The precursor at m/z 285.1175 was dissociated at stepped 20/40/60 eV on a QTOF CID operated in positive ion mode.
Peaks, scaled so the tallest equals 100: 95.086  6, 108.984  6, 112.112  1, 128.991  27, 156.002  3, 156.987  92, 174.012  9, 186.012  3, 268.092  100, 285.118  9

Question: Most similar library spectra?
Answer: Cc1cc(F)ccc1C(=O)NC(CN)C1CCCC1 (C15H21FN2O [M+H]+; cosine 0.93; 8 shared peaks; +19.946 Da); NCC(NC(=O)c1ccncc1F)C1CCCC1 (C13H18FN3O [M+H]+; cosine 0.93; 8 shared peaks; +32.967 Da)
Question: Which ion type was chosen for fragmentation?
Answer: [M+H]+
Question: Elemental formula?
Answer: C14H18ClFN2O
Question: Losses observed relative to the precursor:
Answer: H3N (ammonia) to 268.092
Question: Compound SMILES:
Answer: C(CN)(NC(=O)c1ccc(F)cc1Cl)C1CCCC1
